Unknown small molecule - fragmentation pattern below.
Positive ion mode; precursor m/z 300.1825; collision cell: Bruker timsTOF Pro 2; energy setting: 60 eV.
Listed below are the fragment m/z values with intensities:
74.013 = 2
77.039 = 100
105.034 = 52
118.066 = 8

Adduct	[M+H]+
Formula	C16H21N5O
Groups	amide; benzene ring
Smiles	C(=CCCn1nnc(CN(C)C(=O)c2ccccc2)n1)CC
Name	N-{[2-(hex-3-en-1-yl)-2H-1,2,3,4-tetrazol-5-yl]methyl}-N-methylbenzamide
